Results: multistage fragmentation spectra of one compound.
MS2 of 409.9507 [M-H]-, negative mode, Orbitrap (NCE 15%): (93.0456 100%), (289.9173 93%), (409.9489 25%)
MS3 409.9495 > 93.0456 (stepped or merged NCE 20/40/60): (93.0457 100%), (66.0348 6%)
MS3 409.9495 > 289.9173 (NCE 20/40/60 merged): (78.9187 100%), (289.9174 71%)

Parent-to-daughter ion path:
C15H14Br2N3O- -(C10H9Br2NO)-> C5H5N2-
C15H14Br2N3O- -(C6H4N2O)-> C9H10Br2N-
Chemical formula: C15H15Br2N3O
Output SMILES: CC(C)c1cc(Br)c(NC(=O)Nc2cccnc2)c(Br)c1
